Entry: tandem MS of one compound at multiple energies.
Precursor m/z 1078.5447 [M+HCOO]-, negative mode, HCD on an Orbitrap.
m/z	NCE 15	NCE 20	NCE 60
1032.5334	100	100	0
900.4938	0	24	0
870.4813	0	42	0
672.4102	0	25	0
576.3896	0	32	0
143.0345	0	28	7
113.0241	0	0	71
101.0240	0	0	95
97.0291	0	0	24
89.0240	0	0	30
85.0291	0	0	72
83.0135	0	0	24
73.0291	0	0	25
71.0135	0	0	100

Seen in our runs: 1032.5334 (C50H82NO21-) tops the low-energy scan, 71.0135 (C3H3O2-) tops the high-energy scan.
Fragments	1032.5334 C50H82NO21-; 900.4938 C45H74NO17-; 576.3896 C33H54NO7-; 143.0345 C6H7O4-; 113.0241 C5H5O3-; 101.0240 C4H5O3-; 97.0291 C5H5O2-; 89.0240 C3H5O3-
Formula	C50H83NO21
Class	Steroidal glycosides
Smiles	CC1CCC2(NC1)OC1CC3C4CCC5CC(OC6OC(CO)C(OC7OC(CO)C(O)C(OC8OCC(O)C(O)C8O)C7OC7OC(CO)C(O)C(O)C7O)C(O)C6O)CCC5(C)C4CCC3(C)C1C2C
Name	Tomatine
